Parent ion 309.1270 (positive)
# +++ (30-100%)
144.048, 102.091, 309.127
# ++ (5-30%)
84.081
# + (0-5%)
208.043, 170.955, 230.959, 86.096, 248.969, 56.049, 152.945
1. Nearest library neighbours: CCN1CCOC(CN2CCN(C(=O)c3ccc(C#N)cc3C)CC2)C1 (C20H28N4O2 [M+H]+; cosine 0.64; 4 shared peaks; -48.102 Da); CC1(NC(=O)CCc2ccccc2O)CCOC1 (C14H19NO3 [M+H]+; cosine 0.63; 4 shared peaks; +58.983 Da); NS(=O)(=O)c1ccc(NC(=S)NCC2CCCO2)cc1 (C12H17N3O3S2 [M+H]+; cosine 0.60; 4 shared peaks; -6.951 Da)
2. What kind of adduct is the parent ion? [M+H]+
3. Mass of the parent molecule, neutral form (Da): 308.1195
4. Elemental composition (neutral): C15H20N2O3S
5. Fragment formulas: 144.048 C6H10NOS+; 102.091 C5H12NO+; 84.081 C5H10N+
6. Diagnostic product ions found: 84.081 = tetrahydropyridinium (piperidine type)
7. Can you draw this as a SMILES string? O=C(OCC)c1ccc(NC(=S)N2CCC(O)CC2)cc1
8. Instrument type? Orbitrap ID-X
9. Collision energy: NCE 20
